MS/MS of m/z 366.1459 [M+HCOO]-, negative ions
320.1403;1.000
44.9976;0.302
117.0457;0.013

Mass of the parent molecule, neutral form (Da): 321.1477
Which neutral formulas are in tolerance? C19H19N3O2 (-0.1 ppm), C11H23N5O4S (+1.9 ppm), C13H25Cl2N5 (-3.1 ppm), C16H20FN3O3 (-3.7 ppm), C12H16FN9O (+4.7 ppm); 17 CHNOPSFCl formulas within 5 ppm
So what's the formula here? C19H19N3O2
What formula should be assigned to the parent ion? C20H20N3O4-
Annotated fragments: 320.1403 C19H18N3O2-
Hydrogen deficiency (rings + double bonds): 12
Substructures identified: amide, benzene ring, imidazole
Structure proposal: O=C(Cn1cnc2ccccc21)NCC1Cc2ccccc2CO1
Which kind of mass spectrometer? Orbitrap ID-X
Which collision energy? NCE 15
